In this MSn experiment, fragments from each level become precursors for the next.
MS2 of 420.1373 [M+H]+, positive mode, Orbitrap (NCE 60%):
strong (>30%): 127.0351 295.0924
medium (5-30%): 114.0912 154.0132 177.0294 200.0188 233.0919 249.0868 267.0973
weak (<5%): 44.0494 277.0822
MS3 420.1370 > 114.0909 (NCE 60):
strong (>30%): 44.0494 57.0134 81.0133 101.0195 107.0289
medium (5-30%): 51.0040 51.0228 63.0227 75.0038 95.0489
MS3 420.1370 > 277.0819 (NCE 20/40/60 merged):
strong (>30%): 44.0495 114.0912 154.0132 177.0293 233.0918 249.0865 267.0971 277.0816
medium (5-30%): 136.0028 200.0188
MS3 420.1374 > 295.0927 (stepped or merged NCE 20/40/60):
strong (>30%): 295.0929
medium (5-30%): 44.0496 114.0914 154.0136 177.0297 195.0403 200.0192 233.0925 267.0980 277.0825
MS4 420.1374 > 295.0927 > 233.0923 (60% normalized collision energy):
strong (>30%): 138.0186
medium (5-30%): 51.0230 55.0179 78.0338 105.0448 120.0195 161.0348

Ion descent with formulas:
C20H20F2N3O5+ -(C14H8F2N2O4)-> C6H12NO+
C20H20F2N3O5+ -(C7H7F2N)-> C13H13N2O5+
Question: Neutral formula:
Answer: C20H19F2N3O5
Question: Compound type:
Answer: Pyridines and derivatives / Pyridinecarboxylic acids and derivatives
Question: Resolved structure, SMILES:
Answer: CC1CCOC2Cn3cc(C(=O)NCc4ccc(F)cc4F)c(=O)c(O)c3C(=O)N12
Question: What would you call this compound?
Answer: Dolutegravir
